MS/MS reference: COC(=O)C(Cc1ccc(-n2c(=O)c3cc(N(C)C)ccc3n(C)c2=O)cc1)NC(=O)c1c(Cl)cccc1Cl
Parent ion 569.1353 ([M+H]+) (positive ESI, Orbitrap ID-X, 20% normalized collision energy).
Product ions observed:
+++, > 30 %:
172.9556	509.1147
++, 5–30 %:
380.1605	569.1360
+, ≤ 5 %:
320.1403	366.1446	537.1097
